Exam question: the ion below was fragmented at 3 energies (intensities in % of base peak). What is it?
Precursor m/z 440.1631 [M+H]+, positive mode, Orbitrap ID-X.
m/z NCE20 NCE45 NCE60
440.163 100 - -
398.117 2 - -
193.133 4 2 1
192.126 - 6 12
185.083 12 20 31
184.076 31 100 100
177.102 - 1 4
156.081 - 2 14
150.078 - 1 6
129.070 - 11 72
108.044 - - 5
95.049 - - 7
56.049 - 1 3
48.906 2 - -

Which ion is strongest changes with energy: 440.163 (C23H26N3O4S+) at the low end, 184.076 (C12H10NO+) at the high end.
FORMULA: C23H25N3O4S
SMILES: CC(C)N1CCCn2cc(S(=O)(=O)Nc3ccc(Oc4ccccc4)cc3)cc2C1=O
NAME: 1-OXO-N-(4-PHENOXYPHENYL)-2-(PROPAN-2-YL)-1H,2H,3H,4H,5H-PYRROLO[1,2-A][1,4]DIAZEPINE-8-SULFONAMIDE
